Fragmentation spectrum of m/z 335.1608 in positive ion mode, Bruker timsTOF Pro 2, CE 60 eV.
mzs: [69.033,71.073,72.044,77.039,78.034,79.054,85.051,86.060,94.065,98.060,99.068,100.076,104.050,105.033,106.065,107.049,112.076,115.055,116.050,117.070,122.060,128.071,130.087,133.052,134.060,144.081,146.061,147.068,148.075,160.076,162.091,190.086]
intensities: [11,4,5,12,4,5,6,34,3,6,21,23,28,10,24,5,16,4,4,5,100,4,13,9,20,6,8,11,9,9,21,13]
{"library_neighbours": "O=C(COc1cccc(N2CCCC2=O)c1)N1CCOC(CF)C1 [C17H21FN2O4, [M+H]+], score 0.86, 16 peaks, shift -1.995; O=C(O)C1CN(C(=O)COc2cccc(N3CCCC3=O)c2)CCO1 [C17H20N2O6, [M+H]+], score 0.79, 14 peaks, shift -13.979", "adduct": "[M+H]+", "neutral_mass": "334.1529", "formula": "C17H22N2O5", "rdbe": "8", "smiles": "O=C(COc1cccc(N2CCCC2=O)c1)N1CCOC(CO)C1"}
